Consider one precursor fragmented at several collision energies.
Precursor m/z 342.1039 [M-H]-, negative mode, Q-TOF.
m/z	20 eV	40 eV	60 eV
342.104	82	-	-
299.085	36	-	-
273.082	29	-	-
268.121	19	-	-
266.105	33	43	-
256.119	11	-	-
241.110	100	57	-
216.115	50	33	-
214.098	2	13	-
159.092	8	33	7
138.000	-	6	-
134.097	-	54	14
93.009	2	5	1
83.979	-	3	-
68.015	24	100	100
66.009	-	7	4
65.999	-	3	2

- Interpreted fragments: 273.082 C13H13N4OS-, 159.092 C10H11N2-, 134.097 C9H12N-, 68.015 C3H2NO-
- State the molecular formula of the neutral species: C16H17N5O2S
- Which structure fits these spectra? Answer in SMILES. Cc1cc(C)c(NC(=O)CNc2nnc(-c3ccon3)s2)c(C)c1
